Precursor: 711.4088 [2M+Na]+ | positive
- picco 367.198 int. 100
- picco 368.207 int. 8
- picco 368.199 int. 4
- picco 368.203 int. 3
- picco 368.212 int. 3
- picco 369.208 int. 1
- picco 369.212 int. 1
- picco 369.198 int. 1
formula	C20H28N2O3
rdbe	8
instrument	Bruker timsTOF Pro 2
collision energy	40 eV
ccs	273.6
